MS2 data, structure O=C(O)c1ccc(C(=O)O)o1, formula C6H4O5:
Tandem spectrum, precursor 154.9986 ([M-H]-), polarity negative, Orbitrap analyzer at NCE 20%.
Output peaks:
41.0029 6
67.0184 9 C4H3O-
83.0134 16 C4H3O2-
111.0083 100 C5H3O3-
